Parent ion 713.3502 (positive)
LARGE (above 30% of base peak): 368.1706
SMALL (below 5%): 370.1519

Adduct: [2M+Na]+
Neutral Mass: 345.1801
Formula: C17H23N5O3
Instrument: Bruker timsTOF Pro 2
Collision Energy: 60 eV
Ccs: 264.9
